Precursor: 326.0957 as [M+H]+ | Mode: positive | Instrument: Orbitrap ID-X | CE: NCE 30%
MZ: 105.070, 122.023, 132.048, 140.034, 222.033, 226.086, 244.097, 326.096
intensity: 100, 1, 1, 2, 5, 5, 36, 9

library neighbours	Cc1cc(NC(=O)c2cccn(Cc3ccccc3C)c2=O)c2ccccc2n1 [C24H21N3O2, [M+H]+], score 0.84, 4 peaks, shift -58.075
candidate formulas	C8H19Cl2F2N5O2 (+0.1 ppm), C17H15N3O2S (-0.2 ppm), C15H9F2N7 (-1.0 ppm), C17H12F5N (-1.7 ppm), C12H18F2NO5P (-2.0 ppm); 31 CHNOPSFCl formulas within 5 ppm
formula	C17H15N3O2S
fragments	226.086 C14H12NO2+; 222.033 C9H8N3O2S+; 105.070 C8H9+
groups	amide, benzene ring, pyridine, thiazole
smiles	Cc1ccc(Cn2cccc(C(=O)Nc3nccs3)c2=O)cc1
